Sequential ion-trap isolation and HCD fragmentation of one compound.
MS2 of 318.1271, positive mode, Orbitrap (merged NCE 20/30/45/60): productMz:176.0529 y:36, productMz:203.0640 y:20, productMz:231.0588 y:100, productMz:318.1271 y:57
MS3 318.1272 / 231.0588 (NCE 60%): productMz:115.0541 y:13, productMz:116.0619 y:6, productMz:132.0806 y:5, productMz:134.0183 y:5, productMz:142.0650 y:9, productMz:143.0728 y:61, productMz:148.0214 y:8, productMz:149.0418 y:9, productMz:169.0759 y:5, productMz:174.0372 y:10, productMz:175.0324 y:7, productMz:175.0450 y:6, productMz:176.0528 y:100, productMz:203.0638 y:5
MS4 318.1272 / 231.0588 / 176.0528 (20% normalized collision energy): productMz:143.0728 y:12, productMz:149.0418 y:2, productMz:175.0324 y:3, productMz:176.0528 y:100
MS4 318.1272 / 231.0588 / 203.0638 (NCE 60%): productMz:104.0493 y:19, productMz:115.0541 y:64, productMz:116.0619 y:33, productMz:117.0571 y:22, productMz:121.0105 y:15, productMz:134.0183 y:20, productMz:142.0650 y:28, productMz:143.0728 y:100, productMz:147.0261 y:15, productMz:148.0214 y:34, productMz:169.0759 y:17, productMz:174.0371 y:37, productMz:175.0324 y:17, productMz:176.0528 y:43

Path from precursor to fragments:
C16H20N3O2S+, minus C4H9NO gives C12H11N2OS+, minus C2HNO gives C10H10NS+
C16H20N3O2S+, minus C4H9NO gives C12H11N2OS+, minus CO gives C11H11N2S+
Ion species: [M+H]+
Neutral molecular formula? C16H19N3O2S
Propose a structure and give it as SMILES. Nc1nc2sc3c(c2cc1C(=O)N1CCOCC1)CCCC3
